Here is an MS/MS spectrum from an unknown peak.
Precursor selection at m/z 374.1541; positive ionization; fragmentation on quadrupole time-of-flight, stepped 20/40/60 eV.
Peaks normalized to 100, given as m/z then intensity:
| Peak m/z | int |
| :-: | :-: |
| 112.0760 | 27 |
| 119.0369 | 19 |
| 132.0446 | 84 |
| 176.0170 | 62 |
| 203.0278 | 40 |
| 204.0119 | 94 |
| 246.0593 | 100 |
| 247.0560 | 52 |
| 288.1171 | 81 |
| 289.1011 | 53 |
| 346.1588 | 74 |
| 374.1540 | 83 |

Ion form [M+H]+; neutral M computed as 374.1541 - 1.0073 = 373.1468.
87 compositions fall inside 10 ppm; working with C19H23N3O3S (+2.2 ppm; RDBE 10).
Breaking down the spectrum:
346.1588 C18H24N3O2S+, loss of carbon monoxide (CO)
289.1011 C15H17N2O2S+, loss of C4H7NO
288.1171 C15H18N3OS+, loss of C4H6O2
246.0593 C13H12NO2S+, loss of C6H12N2O
204.0119 C10H6NO2S+, loss of C9H18N2O
203.0278 C10H7N2OS+, loss of C9H17NO2
176.0170 C9H6NOS+, loss of C10H18N2O2
Substructures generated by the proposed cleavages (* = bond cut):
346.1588 *NCCN(C(=O)c1csc(-c2ccc(OC(C)C)cc2)n1)C(*)(C)C
289.1011 *CCN(*)C(=O)c1csc(-c2ccc(OC(C)C)cc2)n1
246.0593 *C(=O)c1csc(-c2ccc(OC(C)C)cc2)n1
204.0119 *Oc1ccc(-c2nc(C(*)=O)cs2)cc1
Result: 3,3-dimethyl-4-{2-[4-(propan-2-yloxy)phenyl]-1,3-thiazole-4-carbonyl}piperazin-2-one | C19H23N3O3S | CC(C)Oc1ccc(-c2nc(C(=O)N3CCNC(=O)C3(C)C)cs2)cc1
